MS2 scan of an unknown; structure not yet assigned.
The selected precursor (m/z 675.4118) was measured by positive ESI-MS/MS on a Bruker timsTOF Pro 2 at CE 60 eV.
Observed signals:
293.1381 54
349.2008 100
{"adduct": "[2M+Na]+", "neutral_mass": "326.2107", "precursor_ion": "C38H52N8NaO2+", "fragments": "349.2008 C19H26N4NaO+; 293.1381 C15H18N4NaO+", "formula": "C19H26N4O", "rdbe": "9", "groups": "amide; benzene ring; piperidine", "smiles": "CC1(c2ccccc2)CCCN(C(=O)c2ncn(C(C)(C)C)n2)C1"}
